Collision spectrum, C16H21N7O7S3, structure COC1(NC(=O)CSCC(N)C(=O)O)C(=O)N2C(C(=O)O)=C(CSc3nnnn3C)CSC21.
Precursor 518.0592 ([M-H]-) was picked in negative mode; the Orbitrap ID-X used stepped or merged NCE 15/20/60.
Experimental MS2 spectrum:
115.008;1.000[C2H3N4S-] 142.968;0.253 157.991;0.088[C5H4NO3S-] 162.030;0.141 204.059;0.112 238.047;0.228
245.023;0.088[C8H9N2O5S-] 248.049;0.773 251.012;0.114 264.026;0.129 282.036;0.163 292.039;0.166
308.016;0.181 326.026;0.128 352.005;0.135 370.015;0.285
